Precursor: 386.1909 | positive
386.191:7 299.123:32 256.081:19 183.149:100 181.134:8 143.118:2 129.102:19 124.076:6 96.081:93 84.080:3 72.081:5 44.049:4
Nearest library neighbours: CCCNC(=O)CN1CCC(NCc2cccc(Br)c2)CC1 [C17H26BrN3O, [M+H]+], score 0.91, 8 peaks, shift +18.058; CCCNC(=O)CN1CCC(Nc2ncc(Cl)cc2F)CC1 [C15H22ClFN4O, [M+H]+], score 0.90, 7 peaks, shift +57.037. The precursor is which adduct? [M+H]+. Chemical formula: C16H22F3N7O. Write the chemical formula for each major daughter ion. 299.123 C12H14F3N6+; 183.149 C10H19N2O+; 96.081 C6H10N+. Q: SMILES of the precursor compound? CCCNC(=O)CN1CCC(Nc2cc(C(F)(F)F)nc3ncnn23)CC1. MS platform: Orbitrap ID-X. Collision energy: NCE 30.
